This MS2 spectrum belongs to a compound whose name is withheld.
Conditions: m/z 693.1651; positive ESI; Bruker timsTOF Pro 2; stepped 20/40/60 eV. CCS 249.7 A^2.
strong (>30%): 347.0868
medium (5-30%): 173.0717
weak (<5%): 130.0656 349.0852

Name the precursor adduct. [2M+H]+
Monoisotopic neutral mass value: 346.0787
Give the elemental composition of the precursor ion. C34H31F2N4O6S2+
Formula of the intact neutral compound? C17H15FN2O3S
Inferred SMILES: c1ccc2c(CNS(=O)(=O)c3ccc(C)cc3F)cc(=O)[nH]c2c1
